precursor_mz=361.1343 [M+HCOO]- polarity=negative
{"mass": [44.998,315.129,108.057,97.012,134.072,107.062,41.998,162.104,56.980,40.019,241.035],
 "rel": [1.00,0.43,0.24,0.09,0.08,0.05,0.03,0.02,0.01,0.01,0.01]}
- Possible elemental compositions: C16H20N4OS (+1.0 ppm), C12H23ClF2N2O3 (-1.4 ppm), C11H24O10 (-2.7 ppm), C8H24N6O3S2 (+3.1 ppm); 22 CHNOPSFCl formulas within 5 ppm
- Formula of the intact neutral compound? C16H20N4OS
- Any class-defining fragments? 41.998 = cyanate
- Structure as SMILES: Cc1csc(C(=O)N2CCC(Nc3cc(C)ncn3)CC2)c1
- Which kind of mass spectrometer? Orbitrap ID-X, MSn scans merged into one pseudo-MS2
- Energy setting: stepped or merged NCE 15/20/40/60
